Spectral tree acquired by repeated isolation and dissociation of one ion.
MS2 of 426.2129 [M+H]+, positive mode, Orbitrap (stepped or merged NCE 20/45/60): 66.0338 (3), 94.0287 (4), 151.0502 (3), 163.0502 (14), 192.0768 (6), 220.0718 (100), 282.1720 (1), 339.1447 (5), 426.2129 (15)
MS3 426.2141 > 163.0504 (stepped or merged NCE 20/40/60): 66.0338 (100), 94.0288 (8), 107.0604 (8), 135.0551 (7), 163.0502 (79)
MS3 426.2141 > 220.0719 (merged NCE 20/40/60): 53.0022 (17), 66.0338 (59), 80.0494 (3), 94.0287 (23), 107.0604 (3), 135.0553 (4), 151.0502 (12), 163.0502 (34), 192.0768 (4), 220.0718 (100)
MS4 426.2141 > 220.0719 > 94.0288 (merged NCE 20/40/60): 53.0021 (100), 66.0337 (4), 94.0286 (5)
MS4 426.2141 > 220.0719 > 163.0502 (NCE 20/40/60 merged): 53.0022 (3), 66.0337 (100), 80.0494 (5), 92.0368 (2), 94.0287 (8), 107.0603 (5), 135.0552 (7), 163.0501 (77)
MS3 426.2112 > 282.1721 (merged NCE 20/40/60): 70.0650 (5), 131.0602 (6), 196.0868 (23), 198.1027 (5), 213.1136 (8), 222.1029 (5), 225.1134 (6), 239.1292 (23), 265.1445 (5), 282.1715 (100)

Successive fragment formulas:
C22H28N5O4+ -(C14H21N3O2)-> C8H7N2O2+
C22H28N5O4+ -(C12H18N2O)-> C10H10N3O3+ -(C2H3NO)-> C8H7N2O2+
1. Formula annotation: C22H27N5O4
2. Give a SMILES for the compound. Cn1c(=O)c2cc(C(=O)Nc3ccc(CCN4CCOCC4)cc3)n(C)c2n(C)c1=O
